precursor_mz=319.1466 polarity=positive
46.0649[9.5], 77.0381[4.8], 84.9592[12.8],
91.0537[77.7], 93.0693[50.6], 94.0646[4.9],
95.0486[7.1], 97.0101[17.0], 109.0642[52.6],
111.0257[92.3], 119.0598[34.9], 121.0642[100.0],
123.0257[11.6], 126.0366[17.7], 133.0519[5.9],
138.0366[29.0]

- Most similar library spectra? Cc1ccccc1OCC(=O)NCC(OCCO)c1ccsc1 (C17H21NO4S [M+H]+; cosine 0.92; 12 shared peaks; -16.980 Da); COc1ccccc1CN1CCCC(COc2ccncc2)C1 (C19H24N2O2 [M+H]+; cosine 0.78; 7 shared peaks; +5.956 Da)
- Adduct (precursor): [M+H]+
- Monoisotopic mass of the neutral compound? 318.1402
- Write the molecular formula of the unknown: C17H22N2O2S
- Top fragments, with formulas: 138.0366 C7H8NS+; 126.0366 C6H8NS+; 121.0642 C8H9O+; 111.0257 C6H7S+; 109.0642 C7H9O+; 97.0101 C5H5S+; 93.0693 C7H9+; 91.0537 C7H7+
- Putative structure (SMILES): Cc1ccccc1OCC(=O)NCC(c1cccs1)N(C)C
- Instrument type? Orbitrap ID-X
- Which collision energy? 60% (normalized)
